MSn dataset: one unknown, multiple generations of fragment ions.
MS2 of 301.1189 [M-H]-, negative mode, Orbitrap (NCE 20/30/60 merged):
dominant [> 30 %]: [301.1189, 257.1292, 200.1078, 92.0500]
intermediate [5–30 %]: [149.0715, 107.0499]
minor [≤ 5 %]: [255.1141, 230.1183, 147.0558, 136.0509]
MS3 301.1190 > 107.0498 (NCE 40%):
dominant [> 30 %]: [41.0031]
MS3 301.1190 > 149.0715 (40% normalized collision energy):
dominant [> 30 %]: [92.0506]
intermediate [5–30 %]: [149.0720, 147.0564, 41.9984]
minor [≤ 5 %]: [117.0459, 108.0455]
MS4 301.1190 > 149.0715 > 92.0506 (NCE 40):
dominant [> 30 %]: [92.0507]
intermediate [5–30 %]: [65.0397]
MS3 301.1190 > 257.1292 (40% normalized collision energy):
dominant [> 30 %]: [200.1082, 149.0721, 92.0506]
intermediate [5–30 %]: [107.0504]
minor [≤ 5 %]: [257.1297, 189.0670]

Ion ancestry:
C16H17N2O4- -(C9H10N2O3)-> C7H7O-
C16H17N2O4- -(C8H8O3)-> C8H9N2O- -(C2H3NO)-> C6H6N-
C16H17N2O4- -(CO2)-> C15H17N2O2-
1. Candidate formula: C16H18N2O4
2. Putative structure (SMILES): O=C(O)CNC(=O)c1ccc(NC(=O)CC2C=CCC2)cc1
